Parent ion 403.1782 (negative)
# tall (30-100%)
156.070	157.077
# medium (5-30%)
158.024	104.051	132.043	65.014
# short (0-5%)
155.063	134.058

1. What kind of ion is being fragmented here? [M-H]-
2. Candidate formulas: C16H30ClN6O2P (-0.4 ppm), C23H24N4O3 (+1.6 ppm), C15H28F4N4O2S (-3.5 ppm), C12H26F2N6O7 (+5.9 ppm); 117 CHNOPSFCl formulas within 10 ppm
3. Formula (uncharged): C23H24N4O3
4. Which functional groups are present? amide, benzene ring, morpholine, pyrazole
5. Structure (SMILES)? O=C(Cc1ccc(-n2cccn2)cc1)Nc1ccc(CC(=O)N2CCOCC2)cc1
6. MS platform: Bruker timsTOF Pro 2
7. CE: 60 eV
8. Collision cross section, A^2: 211.9
